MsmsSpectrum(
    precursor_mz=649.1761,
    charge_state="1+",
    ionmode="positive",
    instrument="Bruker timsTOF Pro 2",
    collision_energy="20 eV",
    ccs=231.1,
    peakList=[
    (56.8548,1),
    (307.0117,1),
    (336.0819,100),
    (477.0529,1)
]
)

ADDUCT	[2M+Na]+
FORMULA	C15H14F3NO3
